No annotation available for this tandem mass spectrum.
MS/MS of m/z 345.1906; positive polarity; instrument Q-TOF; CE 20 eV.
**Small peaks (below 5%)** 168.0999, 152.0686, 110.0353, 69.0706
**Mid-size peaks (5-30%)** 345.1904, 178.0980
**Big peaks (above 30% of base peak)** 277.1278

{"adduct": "[M+H]+", "formula": "C16H23F3N4O", "smiles": "CC(C1CC1)n1cc(NC(=O)N2CCC(C(F)(F)F)C2(C)C)cn1"}
